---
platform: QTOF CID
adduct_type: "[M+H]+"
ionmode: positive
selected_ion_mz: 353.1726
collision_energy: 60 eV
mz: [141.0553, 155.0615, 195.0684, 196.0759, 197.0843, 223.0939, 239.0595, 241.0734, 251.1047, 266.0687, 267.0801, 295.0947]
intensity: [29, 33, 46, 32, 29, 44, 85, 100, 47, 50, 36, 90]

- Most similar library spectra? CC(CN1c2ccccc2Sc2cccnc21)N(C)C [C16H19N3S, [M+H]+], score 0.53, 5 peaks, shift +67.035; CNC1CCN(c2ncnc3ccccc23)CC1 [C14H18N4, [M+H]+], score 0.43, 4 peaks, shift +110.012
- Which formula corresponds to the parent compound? C18H20N6O2
- Degrees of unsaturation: 12
- Report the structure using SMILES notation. CC(C)n1ncc2c(C(=O)O)cc(C=Cc3cnc(N(C)C)nc3)nc21
